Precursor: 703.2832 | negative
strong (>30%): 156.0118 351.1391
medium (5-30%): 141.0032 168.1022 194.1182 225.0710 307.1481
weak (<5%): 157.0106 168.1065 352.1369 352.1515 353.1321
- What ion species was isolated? [2M-H]-
- Monoisotopic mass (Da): 352.1457
- what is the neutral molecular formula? C17H24N2O4S
- Any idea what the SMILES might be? C1CCC2C(C1)CC(C(=O)O)N2CCNS(=O)(=O)c1ccccc1
- Instrument: Bruker timsTOF Pro 2
- Collision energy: 60 eV
- CCS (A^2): 252.8
